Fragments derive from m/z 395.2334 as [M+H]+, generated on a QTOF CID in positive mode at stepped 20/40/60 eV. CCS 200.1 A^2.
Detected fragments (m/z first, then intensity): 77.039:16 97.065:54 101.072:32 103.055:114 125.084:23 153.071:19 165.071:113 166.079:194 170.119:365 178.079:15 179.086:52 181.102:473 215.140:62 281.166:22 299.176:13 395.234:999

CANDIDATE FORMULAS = C16H32ClFN6O2 (+0.5 ppm), C24H30N2O3 (+1.2 ppm), C20H34F3O2P (+3.2 ppm), C19H31ClN6O (+3.4 ppm), C20H36ClFO4 (-6.3 ppm); 54 CHNOPSFCl formulas within 10 ppm
FORMULA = C24H30N2O3
PRECURSOR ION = C24H31N2O3+
FRAGMENTS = 215.140 C10H19N2O3+, 181.102 C14H13+, 170.119 C9H16NO2+, 103.055 C8H7+, 97.065 C6H9O+
RDBE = 11
SMILES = O=C(CN1CCOC2(CCOCC2)C1)NC(Cc1ccccc1)c1ccccc1
